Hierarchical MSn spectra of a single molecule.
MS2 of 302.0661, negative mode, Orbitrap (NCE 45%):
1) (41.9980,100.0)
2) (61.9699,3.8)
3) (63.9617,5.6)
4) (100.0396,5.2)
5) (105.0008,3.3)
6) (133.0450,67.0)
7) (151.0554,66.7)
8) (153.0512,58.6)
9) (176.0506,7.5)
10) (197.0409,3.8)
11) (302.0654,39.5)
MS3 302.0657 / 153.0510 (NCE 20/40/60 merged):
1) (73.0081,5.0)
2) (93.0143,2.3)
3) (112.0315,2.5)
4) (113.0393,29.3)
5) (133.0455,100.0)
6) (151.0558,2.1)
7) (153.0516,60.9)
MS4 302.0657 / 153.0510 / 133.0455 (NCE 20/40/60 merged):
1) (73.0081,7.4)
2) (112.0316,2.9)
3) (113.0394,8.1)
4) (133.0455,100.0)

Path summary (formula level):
C13H14F2NO3S-, minus C4H7NO3S gives C9H7F2-, minus FH gives C9H6F-
{"adduct": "[M-H]-", "formula": "C13H15F2NO3S", "smiles": "CCCS(=O)(=O)NC(=O)c1cc(C2CC2)c(F)cc1F", "name": "5-Cyclopropyl-2,4-difluoro-N-(propylsulfonyl)benzamide"}
